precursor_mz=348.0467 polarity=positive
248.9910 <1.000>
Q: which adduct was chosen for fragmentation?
[M+H]+
Theoretical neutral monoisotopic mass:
347.0382
Best-fit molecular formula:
C14H14BrN5O
Functional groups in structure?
benzene ring, furan, aryl bromide
Enter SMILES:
Cc1cc(-c2ccc(CNc3nnnn3C)o2)ccc1Br
What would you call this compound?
N-{[5-(4-bromo-3-methylphenyl)furan-2-yl]methyl}-1-methyl-1H-tetrazol-5-amine
MS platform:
Orbitrap ID-X
Which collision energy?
NCE 15%
